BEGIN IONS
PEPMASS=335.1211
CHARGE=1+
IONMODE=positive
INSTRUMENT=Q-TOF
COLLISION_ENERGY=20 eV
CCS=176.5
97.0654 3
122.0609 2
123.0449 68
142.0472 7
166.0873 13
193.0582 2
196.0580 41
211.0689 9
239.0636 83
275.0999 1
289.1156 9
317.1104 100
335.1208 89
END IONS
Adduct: [M+H]+
Neutral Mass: 334.1129
Precursor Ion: C17H17F2N2O3+
Fragments: 317.1104 C17H15F2N2O2+; 289.1156 C16H15F2N2O+; 239.0636 C11H9F2N2O2+; 211.0689 C10H9F2N2O+; 196.0580 C10H8F2NO+
Neutral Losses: H2O (water) to 317.1104
Formula: C17H16F2N2O3
Rdbe: 10
Groups: amide, lactam, benzene ring, furan, aryl fluoride
Smiles: C1CN(c2c(F)cccc2F)C(=O)C1NC(=O)c1ccc(CC)o1
